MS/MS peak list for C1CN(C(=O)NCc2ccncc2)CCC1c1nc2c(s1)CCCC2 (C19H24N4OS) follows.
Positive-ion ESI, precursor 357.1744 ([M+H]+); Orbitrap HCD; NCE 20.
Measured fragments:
135.0552,46% <C7H7N2O+> / 223.1264,89% <C12H19N2S+> / 249.1055,100% <C13H17N2OS+> / 357.1738,30% <C19H25N4OS+>
